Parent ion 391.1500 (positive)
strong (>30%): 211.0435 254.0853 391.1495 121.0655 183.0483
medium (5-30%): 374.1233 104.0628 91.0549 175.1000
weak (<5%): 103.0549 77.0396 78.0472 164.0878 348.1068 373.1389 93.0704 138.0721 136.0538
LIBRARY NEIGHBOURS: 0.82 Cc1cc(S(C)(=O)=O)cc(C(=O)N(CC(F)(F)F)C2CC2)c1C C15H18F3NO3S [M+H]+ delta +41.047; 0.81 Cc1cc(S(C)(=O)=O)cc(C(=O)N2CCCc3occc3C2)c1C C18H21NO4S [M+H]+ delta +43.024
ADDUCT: [M+H]+
CANDIDATE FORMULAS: C16H22F3N4O2P (-1.3 ppm), C20H23FN2O3S (+3.5 ppm), C18H22F4N2OS (+9.8 ppm); 137 CHNOPSFCl formulas within 10 ppm
FORMULA: C20H23FN2O3S
FRAGMENTS: 374.1233 C20H21FNO3S+, 254.0853 C12H16NO3S+, 211.0435 C10H11O3S+
GROUPS: amide, sulfone, secondary amine, benzene ring, piperazine, aryl fluoride
NAME: 2-(3-fluorophenyl)-1-(5-methanesulfonyl-2,3-dimethylbenzoyl)piperazine
SMILES: Cc1cc(S(C)(=O)=O)cc(C(=O)N2CCNCC2c2cccc(F)c2)c1C
INSTRUMENT: Bruker timsTOF Pro 2
COLLISION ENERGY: stepped 20/40/60 eV
